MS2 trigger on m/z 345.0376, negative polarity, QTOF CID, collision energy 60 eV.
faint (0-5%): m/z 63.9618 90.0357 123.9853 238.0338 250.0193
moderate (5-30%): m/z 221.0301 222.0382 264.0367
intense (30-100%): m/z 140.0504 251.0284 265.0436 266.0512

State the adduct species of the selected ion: [M-H]-
Based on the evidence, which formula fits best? C16H14N2O3S2
What's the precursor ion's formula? C16H13N2O3S2-
Loss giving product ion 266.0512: CH3O2S
Structure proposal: CC(=Cc1ccc(S(C)(=O)=O)cc1)c1nc2sccc2c(=O)[nH]1
